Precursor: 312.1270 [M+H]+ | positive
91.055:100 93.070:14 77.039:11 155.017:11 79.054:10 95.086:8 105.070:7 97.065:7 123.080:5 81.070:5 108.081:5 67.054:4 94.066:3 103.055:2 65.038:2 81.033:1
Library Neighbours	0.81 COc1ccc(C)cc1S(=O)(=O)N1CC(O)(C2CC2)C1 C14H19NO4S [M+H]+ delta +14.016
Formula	C15H21NO4S
Precursor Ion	C15H22NO4S+
Diagnostic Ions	77.039 = phenyl
Smiles	Cc1cccc(S(=O)(=O)NC2CC(O)C23CCOCC3)c1
Instrument	Bruker timsTOF Pro 2
Collision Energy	40 eV
Ccs	168.2
